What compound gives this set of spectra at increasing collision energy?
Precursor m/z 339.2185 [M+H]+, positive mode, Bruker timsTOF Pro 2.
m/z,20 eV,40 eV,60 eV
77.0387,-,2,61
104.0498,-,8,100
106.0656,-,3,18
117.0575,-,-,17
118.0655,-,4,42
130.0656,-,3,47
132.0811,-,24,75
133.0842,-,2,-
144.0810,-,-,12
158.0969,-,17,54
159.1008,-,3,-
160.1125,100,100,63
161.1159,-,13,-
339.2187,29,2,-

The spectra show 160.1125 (C11H14N+) as the strongest signal at low energy, with 104.0498 (C7H6N+) taking its place at high energy.
Question: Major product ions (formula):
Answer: 160.1125 C11H14N+, 158.0969 C11H12N+, 144.0810 C10H10N+, 132.0811 C9H10N+, 130.0656 C9H8N+, 118.0655 C8H8N+, 117.0575 C8H7N+, 106.0656 C7H8N+
Question: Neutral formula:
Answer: C20H26N4O
Question: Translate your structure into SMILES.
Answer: CN(C)c1ccnc(C(=O)N(C)C2CCCN(c3ccccc3)C2)c1
